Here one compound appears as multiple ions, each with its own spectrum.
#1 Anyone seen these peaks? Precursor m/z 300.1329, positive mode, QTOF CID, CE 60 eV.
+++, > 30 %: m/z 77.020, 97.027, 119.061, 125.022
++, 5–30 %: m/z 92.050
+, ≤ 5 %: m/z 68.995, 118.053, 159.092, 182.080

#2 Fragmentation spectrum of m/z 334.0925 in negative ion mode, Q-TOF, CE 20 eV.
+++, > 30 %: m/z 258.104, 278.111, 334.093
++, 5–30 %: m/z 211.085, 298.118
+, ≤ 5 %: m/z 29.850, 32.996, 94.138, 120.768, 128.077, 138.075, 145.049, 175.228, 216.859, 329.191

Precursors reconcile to 299.1256 from 300.1329 as [M+H]+; 299.1231 from 334.0925 as [M+Cl]-.
formula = C14H16F3N3O
fragments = from the [M+H]+ precursor, 125.022 C4H4F3O+, 97.027 C3H4F3+, 92.050 C6H6N+, 77.020 C3H3F2+
smiles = O=C(CCC(F)(F)F)NCCCn1cnc2ccccc21
